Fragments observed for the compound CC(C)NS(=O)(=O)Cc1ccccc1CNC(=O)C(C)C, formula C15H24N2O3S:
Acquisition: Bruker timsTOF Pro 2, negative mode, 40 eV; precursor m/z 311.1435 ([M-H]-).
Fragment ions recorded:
intense, 30-100%: 105.996 [C2H4NO2S-] / 122.028 [C3H8NO2S-] | moderate, 5-30%: 63.962 [O2S-] / 64.970 [HO2S-] / 103.009 [C3H5NOS-] / 116.051 [C8H6N-] / 121.021 [C3H7NO2S-] | faint, 0-5%: 188.111
Ion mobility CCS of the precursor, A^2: 170.2
